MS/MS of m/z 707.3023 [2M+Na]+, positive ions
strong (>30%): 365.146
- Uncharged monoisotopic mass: 342.1555
- What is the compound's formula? C17H21F3N2O2
- MS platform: Bruker timsTOF Pro 2
- Collision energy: 60 eV
- Collision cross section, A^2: 273.3
